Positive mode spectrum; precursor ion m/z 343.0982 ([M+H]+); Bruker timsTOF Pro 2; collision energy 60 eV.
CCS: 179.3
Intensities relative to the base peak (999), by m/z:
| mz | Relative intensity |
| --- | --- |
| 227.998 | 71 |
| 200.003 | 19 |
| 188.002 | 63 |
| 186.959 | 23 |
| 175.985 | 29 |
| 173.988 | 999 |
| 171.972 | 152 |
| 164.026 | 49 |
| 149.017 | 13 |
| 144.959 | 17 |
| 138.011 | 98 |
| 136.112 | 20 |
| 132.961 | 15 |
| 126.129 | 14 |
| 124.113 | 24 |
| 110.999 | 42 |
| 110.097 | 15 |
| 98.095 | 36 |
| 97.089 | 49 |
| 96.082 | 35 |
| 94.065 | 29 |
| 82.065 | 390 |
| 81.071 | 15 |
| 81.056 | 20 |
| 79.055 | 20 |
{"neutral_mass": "342.0902", "precursor_ion": "C16H21Cl2N2O2+", "fragments": "227.998 C10H8Cl2NO+, 188.002 C8H8Cl2N+, 173.988 C7H6Cl2N+, 171.972 C7H4Cl2N+, 164.026 C9H7ClN+, 138.011 C7H5ClN+, 97.089 C6H11N+, 82.065 C5H8N+", "formula": "C16H20Cl2N2O2", "rdbe": "7", "groups": "lactam; alcohol; tertiary amine; benzene ring; piperidine; aryl chloride", "name": "1-(2,4-dichlorophenyl)-3-(4-hydroxy-3-methylpiperidin-1-yl)pyrrolidin-2-one", "smiles": "CC1CN(C2CCN(c3ccc(Cl)cc3Cl)C2=O)CCC1O"}
